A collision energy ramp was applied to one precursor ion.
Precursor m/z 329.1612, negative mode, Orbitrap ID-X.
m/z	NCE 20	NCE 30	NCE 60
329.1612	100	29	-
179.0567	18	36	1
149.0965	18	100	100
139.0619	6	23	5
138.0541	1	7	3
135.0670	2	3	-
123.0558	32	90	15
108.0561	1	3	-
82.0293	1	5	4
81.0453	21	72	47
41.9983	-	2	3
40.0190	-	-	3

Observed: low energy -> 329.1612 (C17H21N4O3-) base peak; high energy -> 149.0965 (C10H13O-) base peak.
Adduct	[M-H]-
Formula	C17H22N4O3
Smiles	Cc1ccc(C(C)C)c(OCC(=O)NNC(=O)c2cc(C)[nH]n2)c1
